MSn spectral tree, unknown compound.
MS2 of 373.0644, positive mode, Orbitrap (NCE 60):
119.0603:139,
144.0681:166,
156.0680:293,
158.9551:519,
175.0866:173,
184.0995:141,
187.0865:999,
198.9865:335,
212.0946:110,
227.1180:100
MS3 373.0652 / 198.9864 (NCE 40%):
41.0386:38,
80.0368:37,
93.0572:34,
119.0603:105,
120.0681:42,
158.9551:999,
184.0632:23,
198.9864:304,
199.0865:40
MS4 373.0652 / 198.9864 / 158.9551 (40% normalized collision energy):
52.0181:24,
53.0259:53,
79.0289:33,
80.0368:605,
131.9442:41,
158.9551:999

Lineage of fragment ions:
C17H18BrN4O+, minus C10H10N2O gives C7H8BrN2+, minus C3H4 gives C4H4BrN2+
adduct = [M+H]+
formula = C17H17BrN4O
smiles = COc1ccc2nccc(N3CC(Cn4cc(Br)cn4)C3)c2c1
name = 4-{3-[(4-bromo-1H-pyrazol-1-yl)methyl]azetidin-1-yl}-6-methoxyquinoline
